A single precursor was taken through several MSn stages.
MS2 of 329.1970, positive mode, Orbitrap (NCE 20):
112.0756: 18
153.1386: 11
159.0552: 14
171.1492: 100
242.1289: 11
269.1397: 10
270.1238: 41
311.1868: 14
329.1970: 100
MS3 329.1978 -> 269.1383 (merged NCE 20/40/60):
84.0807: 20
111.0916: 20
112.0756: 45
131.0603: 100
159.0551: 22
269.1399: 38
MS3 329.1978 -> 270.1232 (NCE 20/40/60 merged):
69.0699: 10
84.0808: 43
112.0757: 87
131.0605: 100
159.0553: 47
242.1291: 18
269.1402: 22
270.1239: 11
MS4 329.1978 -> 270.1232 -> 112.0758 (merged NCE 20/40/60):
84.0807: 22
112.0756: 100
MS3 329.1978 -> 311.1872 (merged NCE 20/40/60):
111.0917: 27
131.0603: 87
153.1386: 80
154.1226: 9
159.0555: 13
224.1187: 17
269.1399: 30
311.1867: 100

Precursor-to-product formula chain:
C18H25N4O2+ -(C3H8O)-> C15H17N4O+
C18H25N4O2+ -(C3H9N)-> C15H16N3O2+ -(C9H6N2O)-> C6H10NO+
C18H25N4O2+ -(H2O)-> C18H23N4O+
1. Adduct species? [M+H]+
2. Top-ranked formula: C18H24N4O2
3. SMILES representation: CCCNC(=O)C1CCCN(C(=O)Cc2ccc3cn[nH]c3c2)C1
